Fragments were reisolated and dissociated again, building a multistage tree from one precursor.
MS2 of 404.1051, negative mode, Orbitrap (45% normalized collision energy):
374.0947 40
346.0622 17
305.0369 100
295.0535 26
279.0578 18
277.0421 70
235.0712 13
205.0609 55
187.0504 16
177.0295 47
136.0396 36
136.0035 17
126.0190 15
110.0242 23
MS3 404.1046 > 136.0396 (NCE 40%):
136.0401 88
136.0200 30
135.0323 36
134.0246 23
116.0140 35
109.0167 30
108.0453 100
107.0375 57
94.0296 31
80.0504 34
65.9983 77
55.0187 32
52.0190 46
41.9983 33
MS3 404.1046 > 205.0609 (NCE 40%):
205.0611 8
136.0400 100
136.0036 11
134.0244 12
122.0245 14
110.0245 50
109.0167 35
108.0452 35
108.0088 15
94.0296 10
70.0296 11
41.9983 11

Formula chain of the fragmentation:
C19H16F2N3O5- -(C12H10F2N2O3)-> C7H6NO2-
C19H16F2N3O5- -(C9H7F2NO2)-> C10H9N2O3-
Which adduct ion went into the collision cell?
[M-H]-
Assigned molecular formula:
C19H17F2N3O5
What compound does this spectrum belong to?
Cabotegravir
Proposed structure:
CC1COC2Cn3cc(C(=O)NCc4ccc(F)cc4F)c(=O)c(O)c3C(=O)N12
